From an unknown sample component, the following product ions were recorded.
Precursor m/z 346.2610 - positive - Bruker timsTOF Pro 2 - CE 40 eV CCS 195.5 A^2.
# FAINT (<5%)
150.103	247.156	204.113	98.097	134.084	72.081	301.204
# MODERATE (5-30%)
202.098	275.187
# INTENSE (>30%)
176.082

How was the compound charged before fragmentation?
[M+H]+
What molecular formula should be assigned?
C19H31N5O
Top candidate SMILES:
CCN1CCN(c2cc(CNC(=O)NCCC3CCC3)ccn2)CC1
